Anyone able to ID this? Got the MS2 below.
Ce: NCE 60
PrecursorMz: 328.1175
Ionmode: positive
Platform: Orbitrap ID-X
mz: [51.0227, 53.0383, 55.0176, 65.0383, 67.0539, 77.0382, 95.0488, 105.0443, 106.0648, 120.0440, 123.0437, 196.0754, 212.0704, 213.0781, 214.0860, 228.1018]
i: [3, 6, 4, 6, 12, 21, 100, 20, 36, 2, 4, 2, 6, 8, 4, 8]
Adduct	[M+H]+
Formula	C18H17NO5
Smiles	COc1ccccc1Oc1ccc(N2CC(C(=O)O)CC2=O)cc1
